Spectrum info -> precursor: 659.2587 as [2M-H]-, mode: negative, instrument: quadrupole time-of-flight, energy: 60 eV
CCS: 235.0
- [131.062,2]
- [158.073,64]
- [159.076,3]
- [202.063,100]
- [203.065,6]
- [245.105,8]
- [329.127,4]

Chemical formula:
C16H18N4O4
Which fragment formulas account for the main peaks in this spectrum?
245.105 C12H13N4O2-, 158.073 C9H8N3-
Substructure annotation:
carboxylic acid; amide; benzene ring; morpholine
Proposed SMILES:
Cc1cc(-n2cncn2)ccc1C(=O)N1CCOC(CC(=O)O)C1
